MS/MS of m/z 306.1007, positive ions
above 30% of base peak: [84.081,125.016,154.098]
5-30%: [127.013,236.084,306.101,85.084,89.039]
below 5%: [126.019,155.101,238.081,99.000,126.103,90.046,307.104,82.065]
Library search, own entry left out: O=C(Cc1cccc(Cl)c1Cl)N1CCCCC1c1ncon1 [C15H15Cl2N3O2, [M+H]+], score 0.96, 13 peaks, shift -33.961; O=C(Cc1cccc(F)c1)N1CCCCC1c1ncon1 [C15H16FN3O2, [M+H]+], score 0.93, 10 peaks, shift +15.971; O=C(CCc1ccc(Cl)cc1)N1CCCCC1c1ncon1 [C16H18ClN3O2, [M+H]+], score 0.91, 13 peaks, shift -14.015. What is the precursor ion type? [M+H]+. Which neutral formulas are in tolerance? C15H16ClN3O2 (+1.0 ppm), C9H20FNO7S (-3.4 ppm), C16H11N5O2 (+7.0 ppm), C13H15ClF3N3 (+9.1 ppm), C11H12ClN9 (+9.8 ppm); 50 CHNOPSFCl formulas within 10 ppm. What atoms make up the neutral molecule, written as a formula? C15H16ClN3O2. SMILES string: O=C(Cc1cccc(Cl)c1)N1CCCCC1c1ncon1. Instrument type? Bruker timsTOF Pro 2. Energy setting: stepped 20/40/60 eV. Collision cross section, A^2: 168.7.
